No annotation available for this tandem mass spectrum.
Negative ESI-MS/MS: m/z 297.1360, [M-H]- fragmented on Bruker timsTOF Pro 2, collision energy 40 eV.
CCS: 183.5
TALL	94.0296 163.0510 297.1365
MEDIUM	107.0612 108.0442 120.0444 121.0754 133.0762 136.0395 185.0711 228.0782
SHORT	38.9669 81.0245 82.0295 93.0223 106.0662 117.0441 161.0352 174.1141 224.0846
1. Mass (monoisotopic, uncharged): 298.1430
2. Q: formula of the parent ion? C16H17N4O2-
3. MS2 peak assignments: 185.0711 C11H9N2O-; 163.0510 C8H7N2O2-; 136.0395 C7H6NO2-; 133.0762 C8H9N2-; 121.0754 C7H9N2-; 107.0612 C6H7N2-; 106.0662 C7H8N-; 94.0296 C5H4NO-
4. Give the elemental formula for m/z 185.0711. C11H9N2O-
5. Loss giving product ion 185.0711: C5H8N2O
6. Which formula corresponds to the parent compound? C16H18N4O2
7. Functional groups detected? amide, pyridine, piperazine
8. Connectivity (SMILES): Cc1ccnc(N2CCN(C(=O)c3cc[nH]c(=O)c3)CC2)c1
